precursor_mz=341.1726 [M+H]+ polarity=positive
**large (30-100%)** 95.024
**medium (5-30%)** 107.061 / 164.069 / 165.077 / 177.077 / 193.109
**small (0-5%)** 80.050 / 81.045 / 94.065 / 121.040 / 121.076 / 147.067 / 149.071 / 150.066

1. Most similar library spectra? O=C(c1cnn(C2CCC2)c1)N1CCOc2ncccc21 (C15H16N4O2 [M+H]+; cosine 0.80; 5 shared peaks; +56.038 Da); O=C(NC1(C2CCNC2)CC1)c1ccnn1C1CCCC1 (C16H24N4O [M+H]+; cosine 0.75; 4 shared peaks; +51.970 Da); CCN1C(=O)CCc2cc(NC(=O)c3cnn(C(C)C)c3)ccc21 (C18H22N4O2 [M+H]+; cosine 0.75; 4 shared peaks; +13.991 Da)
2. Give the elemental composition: C17H20N6O2
3. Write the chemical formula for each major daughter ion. 193.109 C9H13N4O+; 165.077 C7H9N4O+; 95.024 C4H3N2O+
4. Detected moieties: amide; pyridine; pyrazole
5. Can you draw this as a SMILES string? CCn1c(C)cc2[nH]nc(NC(=O)c3ccnn3C3CCC3)c2c1=O
6. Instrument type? Bruker timsTOF Pro 2
7. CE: 60 eV
8. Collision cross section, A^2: 183.7
